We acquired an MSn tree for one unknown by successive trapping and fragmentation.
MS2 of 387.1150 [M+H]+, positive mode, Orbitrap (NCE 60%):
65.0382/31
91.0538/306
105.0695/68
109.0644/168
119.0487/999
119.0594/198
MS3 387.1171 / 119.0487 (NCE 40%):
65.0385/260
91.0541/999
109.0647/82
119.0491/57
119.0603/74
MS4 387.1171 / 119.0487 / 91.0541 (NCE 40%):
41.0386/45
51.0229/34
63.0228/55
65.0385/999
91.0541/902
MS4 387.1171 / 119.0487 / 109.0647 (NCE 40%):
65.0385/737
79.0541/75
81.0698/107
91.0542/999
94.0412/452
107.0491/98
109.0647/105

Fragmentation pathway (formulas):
C23H19N2O2S+, minus C15H12N2OS gives C8H7O+, minus CO gives C7H7+
Assigned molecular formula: C23H18N2O2S
Structure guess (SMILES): Cc1ccc(C(=O)CSc2nccn(-c3cccc4ccccc34)c2=O)cc1
